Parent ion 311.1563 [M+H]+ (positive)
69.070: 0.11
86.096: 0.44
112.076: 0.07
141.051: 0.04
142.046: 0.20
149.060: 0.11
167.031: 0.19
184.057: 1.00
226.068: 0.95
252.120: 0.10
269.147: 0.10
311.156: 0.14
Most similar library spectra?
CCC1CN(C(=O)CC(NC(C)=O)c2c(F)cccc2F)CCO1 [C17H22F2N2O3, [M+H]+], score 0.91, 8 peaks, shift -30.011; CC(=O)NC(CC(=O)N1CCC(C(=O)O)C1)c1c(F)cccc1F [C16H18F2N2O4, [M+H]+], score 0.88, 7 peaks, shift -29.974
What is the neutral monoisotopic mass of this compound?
310.1493
Candidate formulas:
C16H20F2N2O2 (-0.8 ppm), C11H26N4O2S2 (-2.2 ppm), C17H24FO2P (-2.5 ppm), C19H19FN2O (+2.8 ppm), C11H20F6N2O (+3.4 ppm); 17 CHNOPSFCl formulas within 5 ppm
Write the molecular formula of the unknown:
C16H20F2N2O2
Compound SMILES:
CC(=O)NC(CC(=O)NC1CCCC1)c1c(F)cccc1F
Instrument:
Orbitrap ID-X
Energy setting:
NCE 20%
